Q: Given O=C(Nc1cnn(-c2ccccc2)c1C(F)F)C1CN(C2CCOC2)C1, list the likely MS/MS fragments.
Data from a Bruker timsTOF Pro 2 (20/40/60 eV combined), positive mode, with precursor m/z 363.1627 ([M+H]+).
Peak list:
mz,intensity,formula
72.081,16,C4H10N+
100.076,30,C5H10NO+
104.050,4,
154.047,3,
169.077,5,
170.072,26,
190.078,18,C10H9FN3+
194.072,4,
196.051,11,
196.087,10,C12H10N3+
202.078,3,C8H10F2N3O+
210.085,5,C10H10F2N3+
216.058,7,
224.082,64,C13H10N3O+
244.089,26,
246.085,4,C13H10F2N3+
264.095,26,C13H12F2N3O+
323.150,6,C18H19N4O2+
335.133,3,C16H17F2N4O2+
363.163,100,C18H21F2N4O2+
Collision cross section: 193.9
